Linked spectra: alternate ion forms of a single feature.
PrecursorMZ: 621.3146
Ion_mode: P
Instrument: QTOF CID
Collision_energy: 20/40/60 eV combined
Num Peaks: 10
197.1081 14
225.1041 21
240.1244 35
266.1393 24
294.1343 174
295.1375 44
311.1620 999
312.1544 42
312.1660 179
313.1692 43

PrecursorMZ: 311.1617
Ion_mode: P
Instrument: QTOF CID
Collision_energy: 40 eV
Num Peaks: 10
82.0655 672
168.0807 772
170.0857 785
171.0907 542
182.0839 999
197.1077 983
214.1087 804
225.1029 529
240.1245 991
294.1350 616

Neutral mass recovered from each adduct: 310.1537 from 621.3146 as [2M+H]+; 310.1544 from 311.1617 as [M+H]+.
1. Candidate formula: C16H18N6O
2. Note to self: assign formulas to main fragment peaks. from the [2M+H]+ precursor, 311.1620 C16H19N6O+, 294.1343 C16H16N5O+, 240.1244 C13H14N5+
3. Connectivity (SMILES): c12nnc(C)n1nc(N(C)C1CC(C(N)=O)C1)c1ccccc12
